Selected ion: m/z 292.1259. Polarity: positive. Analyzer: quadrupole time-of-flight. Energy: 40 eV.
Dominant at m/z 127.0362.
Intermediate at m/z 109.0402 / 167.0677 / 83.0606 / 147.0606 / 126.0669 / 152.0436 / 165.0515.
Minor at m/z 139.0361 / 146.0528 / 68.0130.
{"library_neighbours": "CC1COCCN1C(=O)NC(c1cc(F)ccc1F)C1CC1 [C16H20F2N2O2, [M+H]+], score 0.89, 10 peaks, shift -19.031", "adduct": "[M+H]+", "neutral_mass": "291.1183", "formula": "C15H15F2N3O", "fragments": "167.0677 C10H9F2+; 165.0515 C10H7F2+; 152.0436 C9H6F2+; 147.0606 C10H8F+; 127.0362 C7H5F2+; 126.0669 C5H8N3O+; 109.0402 C5H5N2O+; 83.0606 C4H7N2+", "smiles": "Cc1[nH]ncc1C(=O)NC(c1cc(F)ccc1F)C1CC1"}
